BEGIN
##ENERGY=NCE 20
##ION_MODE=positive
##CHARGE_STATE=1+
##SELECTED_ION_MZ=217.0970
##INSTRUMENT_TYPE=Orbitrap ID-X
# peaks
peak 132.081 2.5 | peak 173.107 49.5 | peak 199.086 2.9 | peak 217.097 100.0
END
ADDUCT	[M+H]+
FORMULA	C12H12N2O2
SMILES	Cc1cc(C(=O)O)c(C)n1-c1cccnc1
